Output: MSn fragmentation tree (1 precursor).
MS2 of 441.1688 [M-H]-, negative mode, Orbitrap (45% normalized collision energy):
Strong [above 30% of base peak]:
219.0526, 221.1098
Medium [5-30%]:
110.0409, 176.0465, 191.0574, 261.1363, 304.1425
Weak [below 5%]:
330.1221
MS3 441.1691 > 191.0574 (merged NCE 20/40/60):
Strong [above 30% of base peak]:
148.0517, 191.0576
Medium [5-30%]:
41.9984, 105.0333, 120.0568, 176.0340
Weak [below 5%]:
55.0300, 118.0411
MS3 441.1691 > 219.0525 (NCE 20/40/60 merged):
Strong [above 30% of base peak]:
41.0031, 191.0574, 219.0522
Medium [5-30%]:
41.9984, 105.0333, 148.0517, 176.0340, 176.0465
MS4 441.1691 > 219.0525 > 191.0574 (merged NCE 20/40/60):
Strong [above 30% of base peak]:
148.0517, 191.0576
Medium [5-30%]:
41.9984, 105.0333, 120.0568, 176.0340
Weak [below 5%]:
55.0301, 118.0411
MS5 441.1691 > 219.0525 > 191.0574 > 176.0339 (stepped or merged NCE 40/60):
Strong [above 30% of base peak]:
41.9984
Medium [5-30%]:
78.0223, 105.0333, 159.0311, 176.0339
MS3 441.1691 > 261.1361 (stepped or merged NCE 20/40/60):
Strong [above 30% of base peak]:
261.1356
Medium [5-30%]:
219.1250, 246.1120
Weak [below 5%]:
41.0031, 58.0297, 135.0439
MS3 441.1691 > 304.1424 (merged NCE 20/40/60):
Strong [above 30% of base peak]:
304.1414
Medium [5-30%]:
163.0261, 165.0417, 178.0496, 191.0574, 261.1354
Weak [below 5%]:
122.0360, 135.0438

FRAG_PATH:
C21H22FN6O4- -(C13H15FN2O2)-> C8H7N4O2-
C21H22FN6O4- -(C12H15FN2O)-> C9H7N4O3- -(CO)-> C8H7N4O2- -(CH3)-> C7H4N4O2-
Q: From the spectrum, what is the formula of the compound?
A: C21H23FN6O4
Q: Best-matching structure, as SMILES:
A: Cn1c(=O)[nH]c(=O)c2[nH]c(CCC(=O)N3CCC(C(=O)Nc4cccc(F)c4)CC3)nc21
